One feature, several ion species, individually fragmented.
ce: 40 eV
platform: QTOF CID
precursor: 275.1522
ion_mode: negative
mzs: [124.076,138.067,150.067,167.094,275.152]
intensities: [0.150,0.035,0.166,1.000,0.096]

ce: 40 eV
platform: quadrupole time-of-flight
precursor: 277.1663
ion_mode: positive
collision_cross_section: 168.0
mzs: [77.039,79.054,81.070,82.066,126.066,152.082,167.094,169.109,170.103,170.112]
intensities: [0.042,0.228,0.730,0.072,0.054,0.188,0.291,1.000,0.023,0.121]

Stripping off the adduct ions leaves 276.1595 from 275.1522 as [M-H]-, 276.1590 from 277.1663 as [M+H]+.
- Which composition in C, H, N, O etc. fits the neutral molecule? C14H20N4O2
- Assign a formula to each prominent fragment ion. from the [M-H]- precursor, 167.094 C7H11N4O-; 150.067 C7H8N3O-; 138.067 C6H8N3O-; 124.076 C7H10NO-
- SMILES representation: O=C(C1CC2CC2C1)N1CCC(c2nc(=O)[nH][nH]2)CC1
